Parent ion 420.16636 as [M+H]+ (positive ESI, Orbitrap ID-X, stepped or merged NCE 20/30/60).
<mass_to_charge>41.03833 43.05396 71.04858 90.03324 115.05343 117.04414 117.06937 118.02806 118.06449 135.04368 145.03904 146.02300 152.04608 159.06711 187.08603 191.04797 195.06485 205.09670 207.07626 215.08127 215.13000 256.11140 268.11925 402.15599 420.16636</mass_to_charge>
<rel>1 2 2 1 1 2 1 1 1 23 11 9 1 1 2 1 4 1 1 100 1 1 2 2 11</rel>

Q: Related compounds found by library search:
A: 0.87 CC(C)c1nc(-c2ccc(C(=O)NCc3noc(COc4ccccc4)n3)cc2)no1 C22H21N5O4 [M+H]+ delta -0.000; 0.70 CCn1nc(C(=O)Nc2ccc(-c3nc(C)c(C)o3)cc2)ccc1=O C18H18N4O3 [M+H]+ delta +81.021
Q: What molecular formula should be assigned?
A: C22H21N5O4
Q: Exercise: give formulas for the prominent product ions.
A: 215.08127 C12H11N2O2+, 146.02300 C8H4NO2+, 145.03904 C8H5N2O+
Q: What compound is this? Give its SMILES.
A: COc1ccc(-c2nc(CNC(=O)c3ccc(-c4noc(C(C)C)n4)cc3)no2)cc1
Q: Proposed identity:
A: N-{[5-(4-METHOXYPHENYL)-1,2,4-OXADIAZOL-3-YL]METHYL}-4-[5-(PROPAN-2-YL)-1,2,4-OXADIAZOL-3-YL]BENZAMIDE
